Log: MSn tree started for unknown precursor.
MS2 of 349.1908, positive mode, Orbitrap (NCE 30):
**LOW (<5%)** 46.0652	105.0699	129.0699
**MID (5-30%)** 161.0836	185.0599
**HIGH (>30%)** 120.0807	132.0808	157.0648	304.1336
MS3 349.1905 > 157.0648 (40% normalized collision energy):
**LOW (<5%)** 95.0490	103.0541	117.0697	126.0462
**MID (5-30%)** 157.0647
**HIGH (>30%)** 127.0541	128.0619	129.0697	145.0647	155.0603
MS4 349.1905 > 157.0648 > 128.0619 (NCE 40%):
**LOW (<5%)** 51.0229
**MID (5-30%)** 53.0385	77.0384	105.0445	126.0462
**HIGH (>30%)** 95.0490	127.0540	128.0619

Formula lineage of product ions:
C22H25N2O2+ -(C11H16N2O)-> C11H9O+ -(CHO)-> C10H8+
1. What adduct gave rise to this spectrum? [M+H]+
2. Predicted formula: C22H24N2O2
3. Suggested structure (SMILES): CN(C)C(CNC(=O)COc1ccc2ccccc2c1)c1ccccc1
